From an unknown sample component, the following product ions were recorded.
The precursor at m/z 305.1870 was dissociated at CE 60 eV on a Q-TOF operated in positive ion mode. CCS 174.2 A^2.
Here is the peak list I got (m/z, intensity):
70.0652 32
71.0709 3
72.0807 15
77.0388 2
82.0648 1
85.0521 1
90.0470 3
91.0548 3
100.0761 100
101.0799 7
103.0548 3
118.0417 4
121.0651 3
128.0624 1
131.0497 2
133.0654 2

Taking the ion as [M+H]+, the neutral mass is 305.1870 - 1.0073 = 304.1797 Da.
10 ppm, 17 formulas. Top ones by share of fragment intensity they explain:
C10H24N8OS +1.1 ppm, 78%
C17H24N2O3 +3.4 ppm, 85%
C10H21FN8O2 +8.5 ppm, 81%
C12H22F2N6O -8.5 ppm, 81%
C17H24N2O3 (+3.4 ppm, RDBE 7) gives the best fit to the product ions.
Annotated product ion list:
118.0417 C8H6O+, loss of C9H19N2O2
103.0548 C8H7+, loss of C9H18N2O3
100.0761 C5H10NO+, loss of C12H15NO2; methylene-morpholinium
72.0807 C4H10N+, loss of C13H15NO3
70.0652 C4H8N+, loss of C13H17NO3
Portions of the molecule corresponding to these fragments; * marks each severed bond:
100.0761 *C1COCCN1C
72.0807 *NCC1(*)CC1
70.0652 *NCC1(*)CC1
The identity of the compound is COc1cccc(C2(CNC(=O)C3COCCN3C)CC2)c1, formula C17H24N2O3.
